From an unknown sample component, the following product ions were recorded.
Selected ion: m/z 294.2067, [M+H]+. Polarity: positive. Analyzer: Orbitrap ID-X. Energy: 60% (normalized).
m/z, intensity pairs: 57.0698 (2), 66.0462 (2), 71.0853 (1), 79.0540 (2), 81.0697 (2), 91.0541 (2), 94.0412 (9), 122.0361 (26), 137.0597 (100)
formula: C17H27NO3
rdbe: 5
groups: amide; phenol; methoxy; benzene ring; long alkyl chain
name: Nonivamide
smiles: CCCCCCCCC(=O)NCc1ccc(O)c(OC)c1
main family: Solanaceae
